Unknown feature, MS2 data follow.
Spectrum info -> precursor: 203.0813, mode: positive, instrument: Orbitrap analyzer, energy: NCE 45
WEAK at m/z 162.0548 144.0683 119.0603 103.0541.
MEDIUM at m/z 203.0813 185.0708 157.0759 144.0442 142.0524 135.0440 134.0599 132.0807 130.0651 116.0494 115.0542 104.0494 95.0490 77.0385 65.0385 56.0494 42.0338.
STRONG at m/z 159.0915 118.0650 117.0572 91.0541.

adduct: [M+H]+
neutral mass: 202.0742
precursor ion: C11H11N2O2+
fragments: 185.0708 C11H9N2O+; 159.0915 C10H11N2+; 157.0759 C10H9N2+; 144.0683 C9H8N2+; 142.0524 C9H6N2+; 95.0490 C6H7O+; 77.0385 C6H5+
neutral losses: H2O (water) to 185.0708, CO2 (carbon dioxide) to 159.0915, CH2O2 (formic acid (or H2O + CO)) to 157.0759
diagnostic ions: 77.0385 = phenyl
formula: C11H10N2O2
rdbe: 8
groups: carboxylic acid; benzene ring; pyrazole
smiles: Cc1ccn(-c2cccc(C(=O)O)c2)n1
name: 3-(3-methyl-1H-pyrazol-1-yl)benzoic acid
